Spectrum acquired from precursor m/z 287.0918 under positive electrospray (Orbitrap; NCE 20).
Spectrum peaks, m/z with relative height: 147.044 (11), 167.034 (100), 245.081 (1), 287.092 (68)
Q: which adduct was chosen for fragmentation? [M+H]+. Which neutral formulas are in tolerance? C7H16F2N6S2 (-0.2 ppm), C16H14O5 (+1.4 ppm), C11H17F3O3S (-1.8 ppm); 18 CHNOPSFCl formulas within 5 ppm. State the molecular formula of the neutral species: C16H14O5. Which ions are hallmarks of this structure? 147.044 = coumaroyl acylium. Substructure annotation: ketone; phenol; methoxy; benzene ring. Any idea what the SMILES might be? COc1cc(O)cc(O)c1C(=O)C=Cc1ccc(O)cc1. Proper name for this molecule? Helichrysetin. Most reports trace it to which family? Zingiberaceae.
